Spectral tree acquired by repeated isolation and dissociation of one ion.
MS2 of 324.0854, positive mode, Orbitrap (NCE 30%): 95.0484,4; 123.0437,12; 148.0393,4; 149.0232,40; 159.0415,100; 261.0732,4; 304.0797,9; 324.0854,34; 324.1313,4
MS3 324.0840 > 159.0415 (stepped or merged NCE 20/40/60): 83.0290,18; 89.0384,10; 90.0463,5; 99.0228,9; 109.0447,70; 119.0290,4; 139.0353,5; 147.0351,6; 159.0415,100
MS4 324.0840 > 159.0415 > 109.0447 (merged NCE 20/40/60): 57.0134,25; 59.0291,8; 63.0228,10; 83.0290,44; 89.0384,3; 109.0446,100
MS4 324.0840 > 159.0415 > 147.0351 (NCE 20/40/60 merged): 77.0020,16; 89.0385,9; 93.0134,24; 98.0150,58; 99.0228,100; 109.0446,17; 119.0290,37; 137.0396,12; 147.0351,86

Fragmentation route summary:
C16H13F3NO3+ -(C8H7NO3)-> C8H6F3+ -(CF2)-> C7H6F+
Question: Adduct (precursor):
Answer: [M+H]+
Question: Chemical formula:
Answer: C16H12F3NO3
Question: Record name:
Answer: N-[3-(trifluoromethyl)benzyl]-1,3-benzodioxole-5-carboxamide
Question: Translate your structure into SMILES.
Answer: O1COc2cc(C(=O)NCc3cccc(C(F)(F)F)c3)ccc21
